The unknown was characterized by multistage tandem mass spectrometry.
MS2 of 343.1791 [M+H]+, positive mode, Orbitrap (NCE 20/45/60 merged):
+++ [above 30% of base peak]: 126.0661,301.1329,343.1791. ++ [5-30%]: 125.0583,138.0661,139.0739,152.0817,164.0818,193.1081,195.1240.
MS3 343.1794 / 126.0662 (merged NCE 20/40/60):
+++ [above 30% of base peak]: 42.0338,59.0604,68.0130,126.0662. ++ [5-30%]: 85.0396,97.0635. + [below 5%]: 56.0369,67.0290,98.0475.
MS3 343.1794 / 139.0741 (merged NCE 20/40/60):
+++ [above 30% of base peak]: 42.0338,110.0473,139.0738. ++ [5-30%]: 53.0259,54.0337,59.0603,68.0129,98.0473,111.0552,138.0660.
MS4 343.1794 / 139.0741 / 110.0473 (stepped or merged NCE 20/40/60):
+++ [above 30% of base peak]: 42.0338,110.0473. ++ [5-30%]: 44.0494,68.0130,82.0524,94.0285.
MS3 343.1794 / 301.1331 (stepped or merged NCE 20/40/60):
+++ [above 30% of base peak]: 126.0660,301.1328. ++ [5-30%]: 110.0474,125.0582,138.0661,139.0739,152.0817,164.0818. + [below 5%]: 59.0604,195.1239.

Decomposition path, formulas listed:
C15H27N4O3S+, minus C9H18NO2S gives C6H9N3O+, minus CH3N gives C5H6N2O+
C15H27N4O3S+, minus C3H6 gives C12H21N4O3S+
1. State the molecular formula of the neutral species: C15H26N4O3S
2. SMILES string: c1c(OCCC)nc(C)nc1N1CCN(S(=O)(=O)CCC)CC1
